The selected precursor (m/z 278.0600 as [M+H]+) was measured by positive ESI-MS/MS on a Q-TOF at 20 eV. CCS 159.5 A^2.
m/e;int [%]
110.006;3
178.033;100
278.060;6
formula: C12H11N3O3S
precursor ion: C12H12N3O3S+
groups: thiophene
smiles: Cc1oc(-c2cccs2)nc1Cn1c(C)noc1=O
name: 3-methyl-4-{[5-methyl-2-(thiophen-2-yl)-1,3-oxazol-4-yl]methyl}-4,5-dihydro-1,2,4-oxadiazol-5-one
